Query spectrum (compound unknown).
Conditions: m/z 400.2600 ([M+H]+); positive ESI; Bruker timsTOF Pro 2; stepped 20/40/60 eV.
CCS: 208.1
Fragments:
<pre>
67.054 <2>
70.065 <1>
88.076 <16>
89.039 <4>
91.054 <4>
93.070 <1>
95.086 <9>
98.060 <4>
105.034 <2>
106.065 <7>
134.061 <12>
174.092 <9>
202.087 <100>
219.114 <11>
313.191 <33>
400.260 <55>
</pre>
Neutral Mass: 399.2522
Precursor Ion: C23H34N3O3+
Fragments: 313.191 C19H25N2O2+; 202.087 C12H12NO2+; 88.076 C4H10NO+
Neutral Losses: C4H9NO (morpholine) to 313.191
Diagnostic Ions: 91.054 = benzyl/tropylium
Formula: C23H33N3O3
Rdbe: 9
Groups: amide, lactam, tertiary amine, benzene ring, morpholine
Smiles: O=C(NCC1(N2CCOCC2)CCCCC1)c1ccc(CN2CCCC2=O)cc1
Name: N-{[1-(morpholin-4-yl)cyclohexyl]methyl}-4-[(2-oxopyrrolidin-1-yl)methyl]benzamide
